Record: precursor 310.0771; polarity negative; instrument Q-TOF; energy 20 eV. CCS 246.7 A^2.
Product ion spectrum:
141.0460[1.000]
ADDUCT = [M-H]-
FORMULA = C15H13N5OS
PRECURSOR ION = C15H12N5OS-
SMILES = c1ccc2c(-c3nnc(SCCn4cccn4)o3)c[nH]c2c1
NAME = 3-(5-{[2-(1H-pyrazol-1-yl)ethyl]sulfanyl}-1,3,4-oxadiazol-2-yl)-1H-indole
